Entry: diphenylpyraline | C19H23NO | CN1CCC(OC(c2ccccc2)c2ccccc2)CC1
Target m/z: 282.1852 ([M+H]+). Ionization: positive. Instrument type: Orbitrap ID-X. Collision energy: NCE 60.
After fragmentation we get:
strong (>30%): 116.1071 [C6H14NO+] 152.0622 165.0701 [C13H9+] 167.0858 [C13H11+]
medium (5-30%): 44.0496 [C2H6N+] 114.0914 [C6H12NO+] 166.0780 [C13H10+]
weak (<5%): 59.0730 [C3H9N+] 169.0653 [C12H9O+]
